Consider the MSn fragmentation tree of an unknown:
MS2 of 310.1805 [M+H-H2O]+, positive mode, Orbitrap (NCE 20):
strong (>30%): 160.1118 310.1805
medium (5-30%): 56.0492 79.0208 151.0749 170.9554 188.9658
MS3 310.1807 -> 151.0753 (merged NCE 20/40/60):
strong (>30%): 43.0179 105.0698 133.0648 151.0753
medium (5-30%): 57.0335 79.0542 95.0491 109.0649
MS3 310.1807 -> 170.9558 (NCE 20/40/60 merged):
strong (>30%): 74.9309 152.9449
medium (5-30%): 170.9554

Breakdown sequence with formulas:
C20H24NO2+ -(C11H13N)-> C9H11O2+
{"formula": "C20H25NO3", "class": "Organoheterocyclic compounds > Piperidines > Phenylpiperidines", "name": "Traxoprodil", "smiles": "CC(C(O)c1ccc(O)cc1)N1CCC(O)(c2ccccc2)CC1"}
